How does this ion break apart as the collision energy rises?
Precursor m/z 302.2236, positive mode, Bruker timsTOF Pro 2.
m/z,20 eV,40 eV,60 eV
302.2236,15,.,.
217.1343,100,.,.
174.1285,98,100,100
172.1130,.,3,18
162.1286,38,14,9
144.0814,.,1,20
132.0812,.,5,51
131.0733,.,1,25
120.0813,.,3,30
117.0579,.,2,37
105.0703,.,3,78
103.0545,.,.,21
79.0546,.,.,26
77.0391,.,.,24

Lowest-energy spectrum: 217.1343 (C13H17N2O+) on top. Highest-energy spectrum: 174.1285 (C12H16N+) on top.
Q: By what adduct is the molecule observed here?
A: [M+H]+
Q: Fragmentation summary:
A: 217.1343 C13H17N2O+, 174.1285 C12H16N+, 172.1130 C12H14N+, 162.1286 C11H16N+, 144.0814 C10H10N+, 132.0812 C9H10N+, 131.0733 C9H9N+, 120.0813 C8H10N+
Q: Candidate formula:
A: C18H27N3O
Q: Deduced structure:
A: Cc1ccc(CNC(=O)N(C)C2CCC2)c(N2CCCC2)c1
